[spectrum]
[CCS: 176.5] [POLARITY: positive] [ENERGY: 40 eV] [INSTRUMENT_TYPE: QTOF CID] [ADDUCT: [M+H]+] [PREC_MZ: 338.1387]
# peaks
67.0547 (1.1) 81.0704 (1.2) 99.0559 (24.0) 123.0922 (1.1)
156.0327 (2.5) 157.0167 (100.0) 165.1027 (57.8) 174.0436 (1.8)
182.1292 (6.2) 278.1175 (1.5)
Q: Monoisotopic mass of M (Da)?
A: 337.1306
Q: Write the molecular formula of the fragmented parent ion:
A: C15H21ClN5O2+
Q: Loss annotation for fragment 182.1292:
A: C6H5ClN2O
Q: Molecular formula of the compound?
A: C15H20ClN5O2
Q: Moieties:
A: amide; pyrazole; aryl chloride
Q: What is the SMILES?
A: CCc1n[nH]c(C(=O)NC2CCC(Cc3nnc(C)o3)C2)c1Cl
Q: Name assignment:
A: 4-chloro-3-ethyl-N-[(1S,3R)-3-[(5-methyl-1,3,4-oxadiazol-2-yl)methyl]cyclopentyl]-1H-pyrazole-5-carboxamide
